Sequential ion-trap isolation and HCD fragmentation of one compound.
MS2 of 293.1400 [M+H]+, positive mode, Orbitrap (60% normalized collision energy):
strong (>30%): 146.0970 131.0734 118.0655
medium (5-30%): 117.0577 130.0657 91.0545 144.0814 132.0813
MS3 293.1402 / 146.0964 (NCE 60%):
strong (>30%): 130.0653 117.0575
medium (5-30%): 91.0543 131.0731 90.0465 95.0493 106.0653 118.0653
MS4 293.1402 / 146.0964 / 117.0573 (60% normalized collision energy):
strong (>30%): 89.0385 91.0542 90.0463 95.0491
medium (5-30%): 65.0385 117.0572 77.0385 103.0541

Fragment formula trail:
C17H17N4O+, minus C7H5N3O gives C10H12N+, minus C2H5 gives C8H7N+
FORMULA: C17H16N4O
SMILES: CC1Cc2ccccc2N1C(=O)Cn1nnc2ccccc21
